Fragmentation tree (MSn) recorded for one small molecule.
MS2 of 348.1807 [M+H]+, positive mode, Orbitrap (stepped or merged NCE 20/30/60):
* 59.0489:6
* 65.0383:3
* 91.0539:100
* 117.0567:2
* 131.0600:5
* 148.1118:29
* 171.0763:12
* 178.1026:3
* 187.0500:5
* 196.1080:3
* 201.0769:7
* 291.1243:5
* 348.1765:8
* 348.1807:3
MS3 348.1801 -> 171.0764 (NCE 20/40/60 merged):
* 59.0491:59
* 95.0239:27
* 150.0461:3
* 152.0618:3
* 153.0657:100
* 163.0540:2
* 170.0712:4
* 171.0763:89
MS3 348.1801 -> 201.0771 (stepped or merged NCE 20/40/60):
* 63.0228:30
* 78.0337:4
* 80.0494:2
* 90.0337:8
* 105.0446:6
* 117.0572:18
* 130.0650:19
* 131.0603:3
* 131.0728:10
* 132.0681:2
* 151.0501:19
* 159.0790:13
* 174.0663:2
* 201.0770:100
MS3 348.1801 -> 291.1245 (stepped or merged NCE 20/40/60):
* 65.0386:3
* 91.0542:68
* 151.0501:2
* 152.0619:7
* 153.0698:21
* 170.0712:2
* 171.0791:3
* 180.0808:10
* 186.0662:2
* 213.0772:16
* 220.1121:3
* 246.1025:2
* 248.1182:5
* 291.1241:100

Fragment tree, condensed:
C20H22N5O+ -(C10H13N)-> C10H9N4O+
C20H22N5O+ -(C3H7N)-> C17H15N4O+
- So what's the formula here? C20H21N5O
- Proposed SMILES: O=C(NCc1ccnc(-n2cccn2)c1)N(Cc1ccccc1)C1CC1
